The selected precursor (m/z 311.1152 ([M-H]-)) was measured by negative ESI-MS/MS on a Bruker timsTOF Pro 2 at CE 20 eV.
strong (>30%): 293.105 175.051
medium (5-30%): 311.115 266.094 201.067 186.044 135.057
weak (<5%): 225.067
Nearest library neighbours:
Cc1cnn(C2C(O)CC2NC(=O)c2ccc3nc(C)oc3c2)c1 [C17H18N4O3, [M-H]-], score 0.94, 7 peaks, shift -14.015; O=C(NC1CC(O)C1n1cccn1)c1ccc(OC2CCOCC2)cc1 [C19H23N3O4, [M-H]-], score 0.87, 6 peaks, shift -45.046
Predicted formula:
C16H16N4O3
Peak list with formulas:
293.105 C16H13N4O2-, 201.067 C11H9N2O2-, 175.051 C9H7N2O2-
Suggested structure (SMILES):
Cc1nc2ccc(C(=O)NC3CC(O)C3n3cccn3)cc2o1
Identity:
N-[(1S,2R,3R)-3-hydroxy-2-(1H-pyrazol-1-yl)cyclobutyl]-2-methyl-1,3-benzoxazole-6-carboxamide
